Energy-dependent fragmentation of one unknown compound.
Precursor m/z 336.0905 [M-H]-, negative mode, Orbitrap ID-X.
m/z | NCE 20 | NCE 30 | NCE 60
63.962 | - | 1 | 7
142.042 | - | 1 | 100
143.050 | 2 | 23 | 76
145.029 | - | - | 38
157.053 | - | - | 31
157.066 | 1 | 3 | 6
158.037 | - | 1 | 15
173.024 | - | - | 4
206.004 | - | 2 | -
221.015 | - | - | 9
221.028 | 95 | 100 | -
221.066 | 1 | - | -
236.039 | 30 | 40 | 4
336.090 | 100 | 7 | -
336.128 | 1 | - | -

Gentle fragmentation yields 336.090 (C16H18NO5S-) as the main ion, while stronger fragmentation makes 142.042 (C10H6O-) the main ion.
Q: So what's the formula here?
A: C16H19NO5S
Q: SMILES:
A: COc1ccc(S(=O)(=O)NC(C(=O)O)C(C)C)c2ccccc12
